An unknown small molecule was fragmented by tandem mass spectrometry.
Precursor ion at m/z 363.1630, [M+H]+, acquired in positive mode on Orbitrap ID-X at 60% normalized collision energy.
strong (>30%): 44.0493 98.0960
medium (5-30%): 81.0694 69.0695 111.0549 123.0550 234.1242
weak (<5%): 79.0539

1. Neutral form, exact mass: 362.1554
2. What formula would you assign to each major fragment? 234.1242 C12H16N3O2+, 123.0550 C6H7N2O+, 111.0549 C5H7N2O+, 98.0960 C6H12N+, 81.0694 C6H9+, 79.0539 C6H7+, 69.0695 C5H9+, 44.0493 C2H6N+
3. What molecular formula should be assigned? C18H20F2N4O2
4. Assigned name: N-(2,6-Difluorophenyl)-3-[(5-methylpyrimidin-2-yl)oxymethyl]piperidine-1-carboxamide
5. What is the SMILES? Cc1cnc(OCC2CCCN(C(=O)Nc3c(F)cccc3F)C2)nc1
